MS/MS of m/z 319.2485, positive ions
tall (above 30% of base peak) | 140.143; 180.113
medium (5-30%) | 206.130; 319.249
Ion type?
[M+H]+
Formula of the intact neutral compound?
C18H30N4O
Which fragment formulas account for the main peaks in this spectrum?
180.113 C9H14N3O+, 140.143 C9H18N+
Present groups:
urea, piperidine, pyrazole
Resolved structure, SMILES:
CC1CCN(C(=O)Nc2cc(C(C)(C)C)nn2C)CC12CCC2
MS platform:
Orbitrap ID-X
Energy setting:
NCE 30
